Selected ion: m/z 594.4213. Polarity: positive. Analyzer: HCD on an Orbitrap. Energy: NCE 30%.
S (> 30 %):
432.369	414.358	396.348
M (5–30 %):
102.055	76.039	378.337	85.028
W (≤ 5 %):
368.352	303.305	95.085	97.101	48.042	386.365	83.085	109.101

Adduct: [M+H]+
Candidate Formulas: C30H59NO10 (+0.2 ppm), C31H63NO5S2 (-1.3 ppm), C30H61FN3O3PS (-2.5 ppm), C34H57ClFN3O2 (+2.8 ppm), C29H58Cl2FN7 (+4.3 ppm); 52 CHNOPSFCl formulas within 5 ppm
Formula: C30H59NO10
Smiles: CC(O)C(CCCCCCCCCCCCCCCCC(O)C(C)NCC(=O)O)OC1OC(CO)C(O)C(O)C1O
Name: 2-[[3,21-dihydroxy-20-[3,4,5-trihydroxy-6-(hydroxymethyl)oxan-2-yl]oxydocosan-2-yl]amino]acetic acid
